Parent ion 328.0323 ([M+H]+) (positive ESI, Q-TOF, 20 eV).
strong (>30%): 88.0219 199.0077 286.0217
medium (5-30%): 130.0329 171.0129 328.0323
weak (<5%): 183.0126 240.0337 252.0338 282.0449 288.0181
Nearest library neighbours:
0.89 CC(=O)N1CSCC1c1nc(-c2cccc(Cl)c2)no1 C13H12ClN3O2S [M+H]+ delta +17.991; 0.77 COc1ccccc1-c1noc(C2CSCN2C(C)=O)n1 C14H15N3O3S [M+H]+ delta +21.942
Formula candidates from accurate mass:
C13H11ClFN3O2S (+1.7 ppm), C9H13NO10S (-3.0 ppm), C15H9ClF3NO2 (-7.2 ppm), C11H10ClF4N3S (+9.2 ppm), C10H7ClFN7O3 (-10.0 ppm); 87 CHNOPSFCl formulas within 10 ppm
Chemical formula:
C13H11ClFN3O2S
What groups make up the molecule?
amide; thioether; benzene ring; aryl fluoride; aryl chloride
Molecular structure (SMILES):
CC(=O)N1CSCC1c1nc(-c2cccc(Cl)c2F)no1
